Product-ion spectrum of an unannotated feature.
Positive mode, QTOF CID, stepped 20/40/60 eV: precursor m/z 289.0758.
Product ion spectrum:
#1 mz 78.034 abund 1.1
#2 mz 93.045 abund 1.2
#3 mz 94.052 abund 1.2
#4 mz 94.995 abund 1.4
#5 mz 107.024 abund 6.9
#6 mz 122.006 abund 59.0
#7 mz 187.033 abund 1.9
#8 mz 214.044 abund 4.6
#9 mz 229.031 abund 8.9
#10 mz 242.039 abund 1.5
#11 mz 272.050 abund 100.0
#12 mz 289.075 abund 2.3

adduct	[M+H]+
neutral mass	288.0681
precursor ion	C13H13N4O2S+
fragments	272.050 C13H10N3O2S+, 214.044 C11H8N3S+, 122.006 C6H4NS+, 107.024 C5H3N2O+
formula	C13H12N4O2S
groups	amide, methoxy, aniline nitrogen, nitrile, pyridine, thiophene
smiles	COc1ncc(NCc2cc(C#N)cs2)cc1C(N)=O
name	5-{[(4-cyanothiophen-2-yl)methyl]amino}-2-methoxypyridine-3-carboxamide
